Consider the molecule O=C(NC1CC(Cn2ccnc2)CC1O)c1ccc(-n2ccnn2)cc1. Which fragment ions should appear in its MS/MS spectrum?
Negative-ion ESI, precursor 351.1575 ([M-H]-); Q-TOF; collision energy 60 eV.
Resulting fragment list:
abundant (above 30% of base peak): m/z 116.050 [C8H6N-] 67.031 [C3H3N2-]
less abundant (5-30%): m/z 141.046 115.045 [C8H5N-]
low abundance (below 5%): m/z 194.059 159.056 [C9H7N2O-] 144.054 142.029 [C9H4NO-] 90.035 [C6H4N-]
Ion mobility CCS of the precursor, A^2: 192.7
